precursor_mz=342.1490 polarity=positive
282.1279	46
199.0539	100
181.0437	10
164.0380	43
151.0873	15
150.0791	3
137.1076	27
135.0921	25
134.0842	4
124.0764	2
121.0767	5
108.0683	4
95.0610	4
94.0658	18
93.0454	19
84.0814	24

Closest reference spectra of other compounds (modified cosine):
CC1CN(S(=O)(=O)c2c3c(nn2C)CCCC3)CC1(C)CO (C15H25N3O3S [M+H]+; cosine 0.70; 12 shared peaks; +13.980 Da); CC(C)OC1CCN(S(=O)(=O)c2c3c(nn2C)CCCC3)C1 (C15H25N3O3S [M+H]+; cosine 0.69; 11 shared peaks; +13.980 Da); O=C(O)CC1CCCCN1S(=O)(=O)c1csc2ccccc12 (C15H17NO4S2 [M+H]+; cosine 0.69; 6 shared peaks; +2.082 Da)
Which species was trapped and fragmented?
[M+H]+
Possible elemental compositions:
C15H23N3O4S (+2.3 ppm), C10H21ClF5N5 (+3.4 ppm), C18H19F4NO (+4.2 ppm), C11H23N3O9 (-5.0 ppm), C11H25ClN5O3P (+9.9 ppm); 54 CHNOPSFCl formulas within 10 ppm
Molecular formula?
C15H23N3O4S
Neutral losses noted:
C2H4O2 (acetic acid) to 282.1279
What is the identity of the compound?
2-{1-[(2-methyl-4,5,6,7-tetrahydro-2H-indazol-3-yl)sulfonyl]piperidin-2-yl}acetic acid
Please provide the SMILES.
Cn1nc2c(c1S(=O)(=O)N1CCCCC1CC(=O)O)CCCC2
Instrument:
Bruker timsTOF Pro 2
Energy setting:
40 eV
CCS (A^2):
172.1
